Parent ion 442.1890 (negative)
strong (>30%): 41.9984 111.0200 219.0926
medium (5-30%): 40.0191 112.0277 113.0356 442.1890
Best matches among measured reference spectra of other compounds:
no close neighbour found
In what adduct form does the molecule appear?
[M-H]-
Assigned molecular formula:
C25H25N5O3
Precursor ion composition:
C25H24N5O3-
Loss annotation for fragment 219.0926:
C10H13N3O3
Best-matching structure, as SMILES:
Cc1ccc2nc(-c3cccnc3)cc(C(=O)N3CCCC3CC3(C)NC(=O)NC3=O)c2c1
Instrument:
Orbitrap ID-X, MSn scans merged into one pseudo-MS2
Energy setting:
NCE 20/40/45/60 merged
